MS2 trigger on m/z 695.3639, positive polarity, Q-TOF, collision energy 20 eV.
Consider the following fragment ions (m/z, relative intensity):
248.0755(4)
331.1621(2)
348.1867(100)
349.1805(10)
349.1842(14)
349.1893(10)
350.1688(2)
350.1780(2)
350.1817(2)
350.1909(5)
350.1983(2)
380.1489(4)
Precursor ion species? [2M+H]+. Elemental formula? C17H25N5OS. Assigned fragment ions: 348.1867 C17H26N5OS+. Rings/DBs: 8.
